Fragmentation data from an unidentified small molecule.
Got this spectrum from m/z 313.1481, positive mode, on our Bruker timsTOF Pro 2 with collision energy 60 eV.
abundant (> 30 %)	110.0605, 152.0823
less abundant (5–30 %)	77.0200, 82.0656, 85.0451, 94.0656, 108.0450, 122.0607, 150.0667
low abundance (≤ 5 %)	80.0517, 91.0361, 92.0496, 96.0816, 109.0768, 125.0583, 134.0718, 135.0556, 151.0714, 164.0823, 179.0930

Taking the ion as [M+H]+, the neutral mass is 313.1481 - 1.0073 = 312.1408 Da.
Only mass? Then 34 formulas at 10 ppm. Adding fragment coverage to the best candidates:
C12H23F2N2O3P -2.0 ppm, 96%
C14H18F2N4O2 +3.3 ppm, 99%
C14H21FN4OS -3.8 ppm, 95%
C9H19ClF2N8 +6.1 ppm, 95%
C9H16F4N8 -8.3 ppm, 97%
On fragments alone C14H18F2N4O2 and C9H16F4N8 are a draw. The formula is C14H18F2N4O2 (+3.3 ppm, RDBE 7).
Formulas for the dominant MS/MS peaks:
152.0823 C7H10N3O+, loss of C7H9F2NO
150.0667 C7H8N3O+, loss of C7H11F2NO
110.0605 C6H8NO+, loss of C8H11F2N3O
94.0656 C6H8N+, loss of C8H11F2N3O2
92.0496 C6H6N+, loss of C8H13F2N3O2
91.0361 C4H5F2+, loss of C10H14N4O2
85.0451 C5H6F+, loss of C9H13FN4O2
82.0656 C5H8N+, loss of C9H11F2N3O2
77.0200 C3H3F2+, loss of C11H16N4O2
Bond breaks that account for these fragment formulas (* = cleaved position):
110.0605 *CC(=O)N1CCC(*)C1
91.0361 *C1CC(F)(F)C1
77.0200 *CC(F)(F)C*
What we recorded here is 1-[3-(2-amino-6-hydroxypyrimidin-4-yl)pyrrolidin-1-yl]-2-(3,3-difluorocyclobutyl)ethan-1-one, with formula C14H18F2N4O2 and SMILES Nc1nc(O)cc(C2CCN(C(=O)CC3CC(F)(F)C3)C2)n1.
